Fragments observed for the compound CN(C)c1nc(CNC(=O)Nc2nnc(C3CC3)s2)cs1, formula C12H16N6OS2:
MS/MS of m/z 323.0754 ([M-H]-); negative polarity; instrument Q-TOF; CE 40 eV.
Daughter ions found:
intense, >30%: 72.986 140.029. moderate, 5-30%: 156.058 156.061.
Ion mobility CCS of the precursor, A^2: 186.9
